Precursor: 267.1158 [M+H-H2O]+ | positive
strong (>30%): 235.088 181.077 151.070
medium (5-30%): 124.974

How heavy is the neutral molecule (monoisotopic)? 284.1195
Provide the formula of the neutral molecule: C13H20N2O3S
Rings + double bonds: 5
Connectivity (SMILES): CC(C)(C)c1ncc(C(=O)NCC2(CO)COC2)s1
Instrument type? Bruker timsTOF Pro 2
Energy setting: 20 eV
